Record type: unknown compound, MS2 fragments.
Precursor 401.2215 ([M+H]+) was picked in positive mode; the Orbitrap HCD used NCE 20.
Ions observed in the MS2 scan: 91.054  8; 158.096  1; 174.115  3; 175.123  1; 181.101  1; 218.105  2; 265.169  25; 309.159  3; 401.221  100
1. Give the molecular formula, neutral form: C26H28N2O2
2. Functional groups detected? ester; tertiary amine; benzene ring; piperazine
3. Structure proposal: O=C(OCc1ccccc1)C1CN(Cc2ccccc2)CCN1Cc1ccccc1
4. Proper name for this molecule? Benzyl (R)-1,4-dibenzylpiperazine-2-carboxylate
